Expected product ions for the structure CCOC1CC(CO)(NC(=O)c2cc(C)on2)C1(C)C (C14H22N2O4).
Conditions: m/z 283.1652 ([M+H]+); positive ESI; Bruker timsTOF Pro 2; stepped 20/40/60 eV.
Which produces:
+++ (above 30% of base peak): 93.0701	110.0238	111.0805	127.0507	136.0761	219.1130. ++ (5-30%): 77.0385	83.0861	91.0546	94.0654	108.0813	110.0967	169.0617	207.1124	237.1238	283.1657.
